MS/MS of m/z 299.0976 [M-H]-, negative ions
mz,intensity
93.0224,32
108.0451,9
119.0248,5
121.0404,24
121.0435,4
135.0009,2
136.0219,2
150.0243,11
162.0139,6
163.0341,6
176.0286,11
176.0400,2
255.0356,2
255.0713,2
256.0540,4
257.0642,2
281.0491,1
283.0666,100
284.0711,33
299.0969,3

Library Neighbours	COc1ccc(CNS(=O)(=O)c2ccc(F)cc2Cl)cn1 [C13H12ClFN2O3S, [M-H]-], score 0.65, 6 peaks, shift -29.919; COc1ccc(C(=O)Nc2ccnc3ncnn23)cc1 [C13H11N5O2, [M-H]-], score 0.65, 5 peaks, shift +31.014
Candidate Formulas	C15H16N4OS (+1.3 ppm), C8H13FN10S (+6.5 ppm), C11H16N4O6 (-7.0 ppm), C12H20N4OS2 (-9.9 ppm); 41 CHNOPSFCl formulas within 10 ppm
Formula	C15H16N4OS
Smiles	CCc1cc2c(NCc3cncc(OC)c3)ncnc2s1
Instrument	Bruker timsTOF Pro 2
Collision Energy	40 eV
Ccs	173.2
